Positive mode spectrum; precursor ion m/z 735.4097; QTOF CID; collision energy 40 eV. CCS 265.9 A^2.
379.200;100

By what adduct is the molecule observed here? [2M+Na]+
Based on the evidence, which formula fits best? C21H28N2O3
